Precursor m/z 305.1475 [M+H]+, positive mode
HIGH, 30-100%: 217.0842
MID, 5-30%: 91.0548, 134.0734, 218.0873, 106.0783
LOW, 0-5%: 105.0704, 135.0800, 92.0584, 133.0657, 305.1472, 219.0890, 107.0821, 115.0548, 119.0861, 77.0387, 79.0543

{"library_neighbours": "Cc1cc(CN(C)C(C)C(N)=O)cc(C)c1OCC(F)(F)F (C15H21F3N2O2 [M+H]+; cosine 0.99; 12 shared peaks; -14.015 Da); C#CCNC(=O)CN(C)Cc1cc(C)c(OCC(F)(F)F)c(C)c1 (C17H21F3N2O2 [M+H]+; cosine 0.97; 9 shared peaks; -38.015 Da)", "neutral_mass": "304.1399", "formula": "C14H19F3N2O2", "precursor_ion": "C14H20F3N2O2+", "diagnostic_ions": "91.0548 = benzyl/tropylium", "groups": "amide; tertiary amine; benzene ring; trifluoromethyl", "smiles": "Cc1cc(CN(C)CC(N)=O)cc(C)c1OCC(F)(F)F", "instrument": "Bruker timsTOF Pro 2", "collision_energy": "20/40/60 eV combined", "ccs": "170.7"}
